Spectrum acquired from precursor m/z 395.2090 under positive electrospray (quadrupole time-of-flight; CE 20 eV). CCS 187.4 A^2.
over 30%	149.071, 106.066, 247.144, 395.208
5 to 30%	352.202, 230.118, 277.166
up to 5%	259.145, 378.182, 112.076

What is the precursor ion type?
[M+H]+
What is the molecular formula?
C22H26N4O3
Canonical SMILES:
NC(=O)Nc1ccc(CNC(=O)C2CCCN(C(=O)Cc3ccccc3)C2)cc1
